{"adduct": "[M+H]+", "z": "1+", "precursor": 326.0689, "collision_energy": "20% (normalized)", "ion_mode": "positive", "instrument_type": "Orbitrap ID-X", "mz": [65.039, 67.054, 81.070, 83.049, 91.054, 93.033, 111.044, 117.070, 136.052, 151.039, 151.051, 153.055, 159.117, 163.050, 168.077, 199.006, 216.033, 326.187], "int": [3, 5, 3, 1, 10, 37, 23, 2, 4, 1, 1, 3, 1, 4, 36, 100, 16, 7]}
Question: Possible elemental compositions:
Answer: C14H15NO6S (-1.2 ppm), C15H8FN5O3 (+1.6 ppm), C11H13F2NO8 (+2.2 ppm), C9H9FN9O2P (+4.7 ppm), C7H12F5N5O2S (-4.8 ppm); 36 CHNOPSFCl formulas within 5 ppm
Question: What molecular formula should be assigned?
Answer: C14H15NO6S
